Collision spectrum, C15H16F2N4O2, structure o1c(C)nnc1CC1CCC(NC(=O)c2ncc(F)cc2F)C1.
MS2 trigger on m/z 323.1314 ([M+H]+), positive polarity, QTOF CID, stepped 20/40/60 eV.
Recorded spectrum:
67.055 (7, C5H7+), 79.055 (2, C6H7+), 81.071 (3, C6H9+), 99.056 (24, C4H7N2O+), 114.015 (31, C5H2F2N+), 142.010 (21, C6H2F2NO+), 159.037 (6, C6H5F2N2O+), 165.103 (100), 263.111 (2, C13H13F2N4+), 323.132 (66, C15H17F2N4O2+)
Collision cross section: 168.6
